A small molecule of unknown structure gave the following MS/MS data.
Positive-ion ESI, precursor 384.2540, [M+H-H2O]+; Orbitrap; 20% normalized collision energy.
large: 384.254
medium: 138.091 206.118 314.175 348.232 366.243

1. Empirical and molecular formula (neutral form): C24H35NO4
2. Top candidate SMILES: CC1=CC2C=C(C)C(C)C3C(CC(C)C)NC(=O)C23C(=O)C=CC(O)C(O)CC1
3. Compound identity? Aspochalasin D
4. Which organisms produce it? Aspergillus microcysticus, Aspergillus flavipes, Aspergillus neoniveus
